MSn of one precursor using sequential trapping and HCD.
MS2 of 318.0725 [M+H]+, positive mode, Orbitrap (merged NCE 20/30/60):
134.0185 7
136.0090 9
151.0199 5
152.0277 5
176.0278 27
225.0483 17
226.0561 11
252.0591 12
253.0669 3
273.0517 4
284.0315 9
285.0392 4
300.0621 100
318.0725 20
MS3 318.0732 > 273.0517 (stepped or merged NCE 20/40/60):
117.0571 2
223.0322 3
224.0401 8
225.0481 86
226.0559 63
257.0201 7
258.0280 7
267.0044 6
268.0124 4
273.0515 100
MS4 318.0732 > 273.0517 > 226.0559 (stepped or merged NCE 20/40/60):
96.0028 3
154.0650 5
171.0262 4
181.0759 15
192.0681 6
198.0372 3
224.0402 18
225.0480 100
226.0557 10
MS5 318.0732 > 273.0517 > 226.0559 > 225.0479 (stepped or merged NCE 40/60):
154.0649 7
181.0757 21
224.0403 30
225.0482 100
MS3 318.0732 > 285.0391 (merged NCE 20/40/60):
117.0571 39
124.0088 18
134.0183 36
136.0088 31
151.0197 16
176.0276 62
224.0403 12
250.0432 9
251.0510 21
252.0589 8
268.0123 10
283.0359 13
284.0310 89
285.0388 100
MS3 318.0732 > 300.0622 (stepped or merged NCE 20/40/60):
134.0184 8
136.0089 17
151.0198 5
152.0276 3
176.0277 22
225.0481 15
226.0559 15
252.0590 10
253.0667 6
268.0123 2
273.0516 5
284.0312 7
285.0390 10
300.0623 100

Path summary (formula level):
C15H16N3OS2+ -(CH3NO)-> C14H13N2S2+ -(CH3S)-> C13H10N2S+ -(H)-> C13H9N2S+
C15H16N3OS2+ -(CH5O)-> C14H11N3S2+
C15H16N3OS2+ -(H2O)-> C15H14N3S2+
Top-ranked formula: C15H15N3OS2. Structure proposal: CSc1ccc(C(O)CNc2ncnc3ccsc23)cc1.
